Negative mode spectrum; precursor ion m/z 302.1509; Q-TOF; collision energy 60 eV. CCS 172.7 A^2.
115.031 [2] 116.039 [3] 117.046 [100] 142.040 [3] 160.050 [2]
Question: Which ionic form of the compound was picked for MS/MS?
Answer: [M-H]-
Question: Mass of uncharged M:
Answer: 303.1583
Question: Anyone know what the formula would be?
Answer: C16H21N3O3
Question: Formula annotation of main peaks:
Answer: 142.040 C8H4N3-; 117.046 C7H5N2-; 116.039 C7H4N2-
Question: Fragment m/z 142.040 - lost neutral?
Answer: C8H16O3
Question: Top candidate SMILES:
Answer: O=C(NC1CCC(CO)CC1)c1cccc2[nH]c(CO)nc12
